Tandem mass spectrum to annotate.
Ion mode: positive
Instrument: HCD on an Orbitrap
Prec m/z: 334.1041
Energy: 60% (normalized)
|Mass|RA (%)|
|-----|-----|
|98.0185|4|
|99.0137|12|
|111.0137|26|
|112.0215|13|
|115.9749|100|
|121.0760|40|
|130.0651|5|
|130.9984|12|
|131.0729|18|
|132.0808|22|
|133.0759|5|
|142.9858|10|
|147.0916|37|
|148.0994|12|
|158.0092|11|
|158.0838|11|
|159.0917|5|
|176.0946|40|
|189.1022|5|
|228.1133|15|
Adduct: [M+H]+
Neutral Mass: 333.0970
Precursor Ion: C16H20N3OS2+
Fragments: 176.0946 C10H12N2O+, 147.0916 C9H11N2+, 121.0760 C7H9N2+
Formula: C16H19N3OS2
Rdbe: 9
Groups: lactam, aniline nitrogen, thioether, benzene ring, thiazole
Smiles: n1cc(CSC)sc1CNc1ccc2c(c1)CCCC(=O)N2
